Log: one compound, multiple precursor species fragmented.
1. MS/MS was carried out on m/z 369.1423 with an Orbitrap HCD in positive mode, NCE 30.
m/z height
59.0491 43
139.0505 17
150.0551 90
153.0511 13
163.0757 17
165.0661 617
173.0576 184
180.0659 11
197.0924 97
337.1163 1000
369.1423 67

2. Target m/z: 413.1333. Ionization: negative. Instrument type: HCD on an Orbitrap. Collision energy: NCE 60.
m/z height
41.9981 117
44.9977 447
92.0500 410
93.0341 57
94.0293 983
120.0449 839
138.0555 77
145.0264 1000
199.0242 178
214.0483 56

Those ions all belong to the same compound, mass 368.1350 from 369.1423 as [M+H]+, 368.1351 from 413.1333 as [M+HCOO]-.
Determine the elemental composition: C18H19F3N2O3
Fragment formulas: from the [M+HCOO]- precursor, 138.0555 C7H8NO2-; 120.0449 C7H6NO-; 94.0293 C5H4NO-; 92.0500 C6H6N-; 41.9981 CNO-
Tentative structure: COCCn1cc(C(=O)NC(C)c2cccc(C(F)(F)F)c2)ccc1=O
